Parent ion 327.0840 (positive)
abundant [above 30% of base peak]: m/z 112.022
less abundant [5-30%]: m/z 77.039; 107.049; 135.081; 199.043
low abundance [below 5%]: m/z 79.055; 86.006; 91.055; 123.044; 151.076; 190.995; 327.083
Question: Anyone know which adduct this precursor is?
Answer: [M+H]+
Question: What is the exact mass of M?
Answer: 326.0759
Question: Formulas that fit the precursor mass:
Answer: C14H18N2O3S2 (+2.6 ppm), C7H18F3N4O3PS (-6.8 ppm), C9H8F2N10O2 (-10.0 ppm); 83 CHNOPSFCl formulas within 10 ppm
Question: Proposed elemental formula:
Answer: C14H18N2O3S2
Question: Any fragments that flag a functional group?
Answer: 77.039 = phenyl
Question: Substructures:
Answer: sulfonamide, benzene ring, thiazole
Question: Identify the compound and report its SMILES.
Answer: c1c(OCC)ccc(S(=O)(=O)NC(C)c2nccs2)c1C
Question: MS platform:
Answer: Bruker timsTOF Pro 2
Question: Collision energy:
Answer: 20/40/60 eV combined
Question: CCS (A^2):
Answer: 175.6
